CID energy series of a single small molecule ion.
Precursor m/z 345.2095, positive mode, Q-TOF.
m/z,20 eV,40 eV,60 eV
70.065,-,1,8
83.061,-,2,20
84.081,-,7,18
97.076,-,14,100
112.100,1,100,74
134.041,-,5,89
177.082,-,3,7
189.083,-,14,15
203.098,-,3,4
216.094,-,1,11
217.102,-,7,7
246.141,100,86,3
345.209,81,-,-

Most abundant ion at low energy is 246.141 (C14H17FN3+); at high energy it is 97.076 (C5H9N2+).
Precursor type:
[M+H]+
Identify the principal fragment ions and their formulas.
246.141 C14H17FN3+; 216.094 C12H11FN3+; 189.083 C11H10FN2+; 134.041 C8H5FN+; 112.100 C6H12N2+; 97.076 C5H9N2+; 84.081 C5H10N+; 83.061 C4H7N2+
Write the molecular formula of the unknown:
C19H25FN4O
Any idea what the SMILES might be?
CC(C(=O)N1CCCC1)N1CCN(Cc2cc(F)ccc2C#N)CC1
